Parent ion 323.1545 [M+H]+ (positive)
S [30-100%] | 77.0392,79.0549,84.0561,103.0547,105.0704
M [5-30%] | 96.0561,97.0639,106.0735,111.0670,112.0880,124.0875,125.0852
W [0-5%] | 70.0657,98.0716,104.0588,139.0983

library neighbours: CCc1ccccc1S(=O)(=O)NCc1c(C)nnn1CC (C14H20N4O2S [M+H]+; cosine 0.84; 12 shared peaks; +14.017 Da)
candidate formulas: C15H22N4O2S (+2.7 ppm), C8H22F3N6O2P (-6.7 ppm), C10H20F2N8S (-8.5 ppm); 39 CHNOPSFCl formulas within 10 ppm
formula: C15H22N4O2S
fragments: 105.0704 C8H9+; 84.0561 C3H6N3+; 77.0392 C6H5+
smiles: c1(CN(C)S(=O)(=O)c2ccc(C)c(C)c2)nnc(C)n1CC
name: N-[(4-ethyl-5-methyl-4H-1,2,4-triazol-3-yl)methyl]-N,3,4-trimethylbenzene-1-sulfonamide
instrument: Bruker timsTOF Pro 2
collision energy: 60 eV
ccs: 178.4
